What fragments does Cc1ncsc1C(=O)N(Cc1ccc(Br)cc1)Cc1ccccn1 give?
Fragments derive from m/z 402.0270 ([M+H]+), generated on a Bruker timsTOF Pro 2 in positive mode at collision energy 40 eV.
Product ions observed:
tall (over 30%) at m/z 126.0012; 168.9654.
medium (5 to 30%) at m/z 90.0469.
CCS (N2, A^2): 179.6
